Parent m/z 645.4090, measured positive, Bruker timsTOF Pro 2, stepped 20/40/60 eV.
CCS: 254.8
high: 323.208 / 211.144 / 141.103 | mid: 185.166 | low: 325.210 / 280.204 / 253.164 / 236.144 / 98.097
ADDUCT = [2M+H]+
FORMULA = C16H26N4O3
FRAGMENTS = 323.208 C16H27N4O3+; 211.144 C11H19N2O2+; 185.166 C10H21N2O+; 141.103 C7H13N2O+
RDBE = 6
SMILES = Cc1noc(C)c1NC(=O)N1CCCC(CNC(=O)C(C)C)C1
